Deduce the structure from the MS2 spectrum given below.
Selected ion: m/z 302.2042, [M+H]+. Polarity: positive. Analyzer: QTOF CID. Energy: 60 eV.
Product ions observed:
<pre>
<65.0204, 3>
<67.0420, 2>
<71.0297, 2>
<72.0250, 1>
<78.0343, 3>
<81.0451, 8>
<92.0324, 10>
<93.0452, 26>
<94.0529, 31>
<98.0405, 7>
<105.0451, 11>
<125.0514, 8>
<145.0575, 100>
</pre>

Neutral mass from [M+H]+: 302.2042 - 1.0073 = 301.1969 Da.
Filtering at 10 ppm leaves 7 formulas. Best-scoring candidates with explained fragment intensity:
C17H29ClFN -1.1 ppm, 27%
C15H25F2N3O +1.2 ppm, 95%
C10H23N9O2 -1.8 ppm, 85%
C18H24FN3 +5.0 ppm, 47%
C15H28FN3S -6.2 ppm, 41%
No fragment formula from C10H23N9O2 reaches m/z 125.0514, yet C15H25F2N3O explains it as C6H6FN2+.
Looks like C15H25F2N3O is the answer: fragments fit, +1.2 ppm, RDBE 4.
Proposed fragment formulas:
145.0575 C6H7F2N2+, loss of C9H19NO
125.0514 C6H6FN2+, loss of C9H20FNO
105.0451 C6H5N2+, loss of C9H21F2NO
98.0405 C5H5FN+, loss of C10H21FN2O
94.0529 C5H6N2+, loss of C10H20F2NO
93.0452 C5H5N2+, loss of C10H21F2NO
81.0451 C4H5N2+, loss of C11H21F2NO
78.0343 C5H4N+, loss of C10H22F2N2O
For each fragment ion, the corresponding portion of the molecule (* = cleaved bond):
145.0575 *Cc1cnn(CC(F)F)c1
94.0529 *Cc1cnn(C*)c1
93.0452 *Cc1cnn(C*)c1
The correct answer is N-{[1-(2,2-difluoroethyl)-1H-pyrazol-4-yl]methyl}-N-ethyl-2,2-dimethyloxan-4-amine, C15H25F2N3O, SMILES CC1(C)CC(N(CC)Cc2cnn(CC(F)F)c2)CCO1.
Positional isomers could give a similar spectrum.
